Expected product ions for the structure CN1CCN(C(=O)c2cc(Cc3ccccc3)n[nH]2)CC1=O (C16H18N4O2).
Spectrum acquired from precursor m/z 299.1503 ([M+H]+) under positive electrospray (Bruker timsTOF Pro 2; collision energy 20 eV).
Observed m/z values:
299.1506 [62] <C16H19N4O2+>
271.1554 [3] <C15H19N4O+>
242.1290 [5] <C14H16N3O+>
228.1137 [16] <C13H14N3O+>
203.0822 [3]
185.0713 [100] <C11H9N2O+>
